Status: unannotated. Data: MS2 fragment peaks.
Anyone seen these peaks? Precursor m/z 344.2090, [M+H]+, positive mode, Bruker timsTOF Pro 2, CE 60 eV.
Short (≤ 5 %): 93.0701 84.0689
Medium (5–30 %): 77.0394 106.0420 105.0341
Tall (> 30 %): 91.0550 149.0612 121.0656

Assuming [M+H]+, what neutral mass results? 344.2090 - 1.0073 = 343.2017 Da.
28 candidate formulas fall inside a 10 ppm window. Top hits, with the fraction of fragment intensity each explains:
C15H26FN5O3 -0.7 ppm, 100%
C16H30N3O3P -2.2 ppm, 100%
C18H25N5O2 +2.6 ppm, 100%
C15H29N5O2S -7.2 ppm, 100%
Coverage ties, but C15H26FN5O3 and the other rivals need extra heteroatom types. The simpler C18H25N5O2 is right (+2.6 ppm; RDBE 9).
Diagnostic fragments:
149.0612 C9H9O2+, loss of C9H17N5
121.0656 C8H9O+, loss of C10H17N5O
105.0341 C7H5O+, loss of C11H21N5O; benzoyl
91.0550 C7H7+, loss of C11H19N5O2
77.0394 C6H5+, loss of C12H21N5O2; phenyl
Fragment-to-structure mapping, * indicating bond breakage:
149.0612 *C(=O)c1ccc(C)c(OC)c1
121.0656 *c1ccc(C)c(OC)c1
91.0550 *c1ccc(C)c(*)c1
The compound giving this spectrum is 1-[(5-ethyl-1H-1,2,4-triazol-3-yl)methyl]-4-(3-methoxy-4-methylbenzoyl)piperazine, C18H25N5O2, SMILES CCc1nc(CN2CCN(C(=O)c3ccc(C)c(OC)c3)CC2)n[nH]1.
